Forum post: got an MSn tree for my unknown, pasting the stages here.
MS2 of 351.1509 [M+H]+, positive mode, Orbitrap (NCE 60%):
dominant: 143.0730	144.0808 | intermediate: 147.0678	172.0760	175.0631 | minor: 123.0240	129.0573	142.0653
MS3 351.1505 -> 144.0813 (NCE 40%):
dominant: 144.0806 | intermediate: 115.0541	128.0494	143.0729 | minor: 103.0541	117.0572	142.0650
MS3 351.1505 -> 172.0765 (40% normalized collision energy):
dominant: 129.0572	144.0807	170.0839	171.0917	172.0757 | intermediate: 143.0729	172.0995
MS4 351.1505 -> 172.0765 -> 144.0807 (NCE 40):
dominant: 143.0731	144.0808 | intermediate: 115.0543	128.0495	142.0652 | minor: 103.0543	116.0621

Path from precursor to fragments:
C21H20FN2O2+ -(C11H10FNO2)-> C10H10N+
1. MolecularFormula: C21H19FN2O2
2. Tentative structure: Cc1cc(C(=O)N2CCC(O)(c3ccc(F)cc3)C2)c2ccccc2n1
